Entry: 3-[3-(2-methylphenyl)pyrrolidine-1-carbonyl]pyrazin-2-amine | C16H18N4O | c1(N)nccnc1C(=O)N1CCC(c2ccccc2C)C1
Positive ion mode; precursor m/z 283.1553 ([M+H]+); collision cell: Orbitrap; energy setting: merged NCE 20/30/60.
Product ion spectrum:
283.1553:999 94.0396:714 145.1010:684 151.0613:482 96.0554:478 112.0502:445 67.0287:280 162.1276:186 105.0695:182 130.0774:103 160.1120:85 69.0444:82 117.0696:70 91.0539:63 124.0505:59
